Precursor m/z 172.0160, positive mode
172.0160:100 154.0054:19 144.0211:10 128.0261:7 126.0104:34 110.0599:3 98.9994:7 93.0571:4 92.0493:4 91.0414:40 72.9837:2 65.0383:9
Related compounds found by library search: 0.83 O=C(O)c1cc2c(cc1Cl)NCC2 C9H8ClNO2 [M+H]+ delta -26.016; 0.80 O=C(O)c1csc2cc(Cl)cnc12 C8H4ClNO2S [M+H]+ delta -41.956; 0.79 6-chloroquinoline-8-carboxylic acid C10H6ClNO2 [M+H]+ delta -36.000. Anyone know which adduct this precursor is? [M+H]+. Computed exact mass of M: 171.0087. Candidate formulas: C7H6ClNO2 (+0.1 ppm), C6H6NO3P (+1.1 ppm), C5H2FN3O3 (+4.1 ppm). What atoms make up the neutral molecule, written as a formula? C7H6ClNO2. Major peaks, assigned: 154.0054 C7H5ClNO+; 144.0211 C6H7ClNO+; 128.0261 C6H7ClN+; 126.0104 C6H5ClN+; 91.0414 C6H5N+. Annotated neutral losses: H2O (water) to 154.0054, CO (carbon monoxide) to 144.0211, CO2 (carbon dioxide) to 128.0261, CH2O2 (formic acid (or H2O + CO)) to 126.0104. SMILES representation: Cc1c(Cl)cncc1C(=O)O. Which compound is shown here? 5-Chloro-4-methylnicotinic acid. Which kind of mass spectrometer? Orbitrap ID-X. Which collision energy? stepped or merged NCE 20/45/60.
